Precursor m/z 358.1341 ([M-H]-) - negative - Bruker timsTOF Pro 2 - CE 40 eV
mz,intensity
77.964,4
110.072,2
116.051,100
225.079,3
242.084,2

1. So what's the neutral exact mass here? 359.1416
2. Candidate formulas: C17H21N5O2S (-0.6 ppm), C17H27ClNO3P (-0.9 ppm), C14H19F2N5O4 (+2.4 ppm), C16H23ClF5N (-7.1 ppm), C14H25N5O2S2 (-10.0 ppm); 68 CHNOPSFCl formulas within 10 ppm
3. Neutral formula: C17H21N5O2S
4. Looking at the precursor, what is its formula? C17H20N5O2S-
5. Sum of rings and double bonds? 10
6. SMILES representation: CC(C)c1nc2n(n1)CCCC2NS(=O)(=O)Cc1cccc(C#N)c1
